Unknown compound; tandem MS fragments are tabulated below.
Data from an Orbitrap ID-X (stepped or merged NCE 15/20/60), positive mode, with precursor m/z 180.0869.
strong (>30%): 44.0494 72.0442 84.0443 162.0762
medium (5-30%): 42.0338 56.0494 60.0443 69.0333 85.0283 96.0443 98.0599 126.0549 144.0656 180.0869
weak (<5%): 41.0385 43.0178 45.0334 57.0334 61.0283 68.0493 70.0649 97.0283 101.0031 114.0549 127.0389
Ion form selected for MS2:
[M+H]+
Formula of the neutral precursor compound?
C6H13NO5
Structure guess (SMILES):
NC(C=O)C(O)C(O)C(O)CO
